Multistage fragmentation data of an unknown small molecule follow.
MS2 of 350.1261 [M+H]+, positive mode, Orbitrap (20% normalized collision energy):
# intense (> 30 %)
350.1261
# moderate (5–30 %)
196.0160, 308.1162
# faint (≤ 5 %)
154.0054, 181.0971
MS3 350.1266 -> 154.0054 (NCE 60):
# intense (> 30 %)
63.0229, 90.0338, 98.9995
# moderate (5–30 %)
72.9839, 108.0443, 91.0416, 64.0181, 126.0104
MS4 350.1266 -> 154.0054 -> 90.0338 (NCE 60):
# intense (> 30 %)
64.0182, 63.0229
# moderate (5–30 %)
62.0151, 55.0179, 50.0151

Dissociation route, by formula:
C17H21ClN3O3+ -(C10H16N2O2)-> C7H5ClNO+ -(CHClO)-> C6H4N+
FORMULA	C17H20ClN3O3
SMILES	CC(=O)Nc1ccc(C(=O)N2CCC3(CC2)CNC(=O)C3)cc1Cl
